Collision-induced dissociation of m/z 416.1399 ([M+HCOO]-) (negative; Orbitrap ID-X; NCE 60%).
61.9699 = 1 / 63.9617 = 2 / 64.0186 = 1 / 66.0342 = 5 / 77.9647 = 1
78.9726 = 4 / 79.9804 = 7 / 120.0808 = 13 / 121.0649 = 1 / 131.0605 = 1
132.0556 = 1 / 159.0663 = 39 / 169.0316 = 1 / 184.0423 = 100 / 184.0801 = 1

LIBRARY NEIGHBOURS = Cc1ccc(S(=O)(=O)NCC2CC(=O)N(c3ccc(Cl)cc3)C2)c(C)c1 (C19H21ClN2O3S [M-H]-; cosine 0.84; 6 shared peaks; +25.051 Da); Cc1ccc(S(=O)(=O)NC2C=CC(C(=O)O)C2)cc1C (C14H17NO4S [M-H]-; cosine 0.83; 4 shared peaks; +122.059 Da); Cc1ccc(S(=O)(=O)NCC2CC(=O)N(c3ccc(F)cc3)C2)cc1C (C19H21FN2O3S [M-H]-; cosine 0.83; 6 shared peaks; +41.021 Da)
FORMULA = C18H21N5O2S
SMILES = Cc1ccc(C)c(S(=O)(=O)NCCNc2ccc(-n3cccc3)nn2)c1
